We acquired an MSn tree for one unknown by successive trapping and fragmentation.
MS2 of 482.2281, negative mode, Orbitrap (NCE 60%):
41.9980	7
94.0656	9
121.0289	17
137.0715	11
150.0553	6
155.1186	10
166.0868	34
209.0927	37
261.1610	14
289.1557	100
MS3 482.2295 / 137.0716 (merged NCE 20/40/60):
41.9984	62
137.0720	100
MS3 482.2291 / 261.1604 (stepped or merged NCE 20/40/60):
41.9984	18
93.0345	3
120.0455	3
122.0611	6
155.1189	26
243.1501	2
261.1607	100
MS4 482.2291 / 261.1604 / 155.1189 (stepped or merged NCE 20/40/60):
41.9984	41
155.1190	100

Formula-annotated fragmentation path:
C26H32N3O6-, minus C19H23NO5 gives C7H9N2O-
C26H32N3O6-, minus C11H11NO4 gives C15H21N2O2-, minus C7H6O gives C8H15N2O-
Anyone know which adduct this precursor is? [M-H]-. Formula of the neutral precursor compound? C26H33N3O6. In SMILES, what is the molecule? c12ccc(CNC(=O)C(C)C3CCN(C(=O)c4[nH]c(C)c(C(=O)OCC)c4C)CC3)cc1OCO2.
